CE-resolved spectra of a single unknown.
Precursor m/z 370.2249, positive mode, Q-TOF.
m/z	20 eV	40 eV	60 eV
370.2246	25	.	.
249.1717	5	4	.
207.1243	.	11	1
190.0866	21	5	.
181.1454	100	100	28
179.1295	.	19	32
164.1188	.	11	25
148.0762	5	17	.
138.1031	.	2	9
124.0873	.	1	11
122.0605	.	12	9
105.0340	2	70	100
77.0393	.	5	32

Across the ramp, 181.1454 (C9H17N4+) is the base peak at the low end and 105.0340 (C7H5O+) at the high end.
adduct	[M+H]+
fragments	207.1243 C10H15N4O+; 190.0866 C11H12NO2+; 181.1454 C9H17N4+; 179.1295 C9H15N4+; 164.1188 C9H14N3+; 148.0762 C9H10NO+; 124.0873 C6H10N3+; 122.0605 C7H8NO+
formula	C20H27N5O2
smiles	CCc1nc(C2CCN(C(=O)CC(C)NC(=O)c3ccccc3)CC2)n[nH]1
